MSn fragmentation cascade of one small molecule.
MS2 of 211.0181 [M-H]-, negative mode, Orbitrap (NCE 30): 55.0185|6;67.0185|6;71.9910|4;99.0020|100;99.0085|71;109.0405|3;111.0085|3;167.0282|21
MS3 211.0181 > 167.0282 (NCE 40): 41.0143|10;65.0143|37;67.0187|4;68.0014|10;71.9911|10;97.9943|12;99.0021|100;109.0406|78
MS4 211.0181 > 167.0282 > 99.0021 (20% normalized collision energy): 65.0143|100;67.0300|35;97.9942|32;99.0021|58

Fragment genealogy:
C8H7N2O3S- -(CO2)-> C7H7N2OS- -(C4H4O)-> C3H3N2S-
Q: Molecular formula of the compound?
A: C8H8N2O3S
Q: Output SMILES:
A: O=C(O)C1CC(=O)N(c2nccs2)C1
Q: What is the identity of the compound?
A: 5-oxo-1-(1,3-thiazol-2-yl)pyrrolidine-3-carboxylic Acid
